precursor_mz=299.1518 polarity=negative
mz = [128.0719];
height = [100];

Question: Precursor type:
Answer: [M-H]-
Question: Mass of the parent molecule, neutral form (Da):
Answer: 300.1586
Question: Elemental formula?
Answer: C16H20N4O2
Question: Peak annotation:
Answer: 128.0719 C6H10NO2-
Question: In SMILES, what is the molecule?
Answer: O=C(O)C1CCCCN1Cc1cn(Cc2ccccc2)nn1
Question: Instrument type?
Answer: Orbitrap ID-X
Question: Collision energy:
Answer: 60% (normalized)
